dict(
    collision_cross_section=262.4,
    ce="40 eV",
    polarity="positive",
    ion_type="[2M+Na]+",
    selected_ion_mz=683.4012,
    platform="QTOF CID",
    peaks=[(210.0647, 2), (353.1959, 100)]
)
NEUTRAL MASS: 330.2056
FORMULA: C18H26N4O2
FRAGMENTS: 353.1959 C18H26N4NaO2+
SMILES: Cc1ccn2cc(CNC(=O)N3CC(C)(C)OC(C)(C)C3)nc2c1
